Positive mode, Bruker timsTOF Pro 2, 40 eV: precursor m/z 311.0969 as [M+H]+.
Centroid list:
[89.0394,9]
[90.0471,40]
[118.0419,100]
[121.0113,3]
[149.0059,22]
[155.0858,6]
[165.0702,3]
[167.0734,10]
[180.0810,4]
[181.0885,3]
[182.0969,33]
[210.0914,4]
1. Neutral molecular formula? C16H14N4OS
2. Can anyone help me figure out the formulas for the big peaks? 182.0969 C13H12N+, 149.0059 C8H5OS+, 90.0471 C7H6+
3. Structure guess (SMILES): O=C(Nc1ccccc1)c1ccc(CSc2nnc[nH]2)cc1
4. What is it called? N-phenyl-4-[(4H-1,2,4-triazol-3-ylsulfanyl)methyl]benzamide
